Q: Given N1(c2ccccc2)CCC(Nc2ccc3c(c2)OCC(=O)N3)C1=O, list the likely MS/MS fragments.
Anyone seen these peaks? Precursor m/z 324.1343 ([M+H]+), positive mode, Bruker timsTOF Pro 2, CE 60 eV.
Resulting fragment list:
strong (>30%): 135.056 [C7H7N2O+] 136.064 [C7H8N2O+] 106.066 [C7H8N+] 164.059 [C8H8N2O2+]
medium (5-30%): 80.051 [C5H6N+] 94.054 [C5H6N2+] 121.041 [C6H5N2O+] 108.069 [C6H8N2+] 95.037 77.040 [C6H5+] 95.061 [C5H7N2+] 123.056 [C6H7N2O+]
